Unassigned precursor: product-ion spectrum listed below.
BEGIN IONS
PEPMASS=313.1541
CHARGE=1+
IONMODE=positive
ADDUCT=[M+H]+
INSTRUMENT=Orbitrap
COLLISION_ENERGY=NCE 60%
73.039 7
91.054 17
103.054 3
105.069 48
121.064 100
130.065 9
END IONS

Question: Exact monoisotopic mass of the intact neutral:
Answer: 312.1474
Question: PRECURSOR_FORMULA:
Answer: C18H21N2O3+
Question: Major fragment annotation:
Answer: 130.065 C9H8N+; 121.064 C8H9O+; 105.069 C8H9+; 91.054 C7H7+; 73.039 C2H5N2O+
Question: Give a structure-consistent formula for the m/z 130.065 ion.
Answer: C9H8N+
Question: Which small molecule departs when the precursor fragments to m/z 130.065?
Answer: C9H13NO3
Question: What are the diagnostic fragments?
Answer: 121.064 = methoxybenzyl, 91.054 = benzyl/tropylium
Question: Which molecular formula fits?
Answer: C18H20N2O3
Question: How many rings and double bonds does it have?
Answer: 10
Question: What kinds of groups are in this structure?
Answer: amide; methoxy; benzene ring
Question: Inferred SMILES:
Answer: COc1ccc(CC(=O)NNC(=O)CCc2ccccc2)cc1
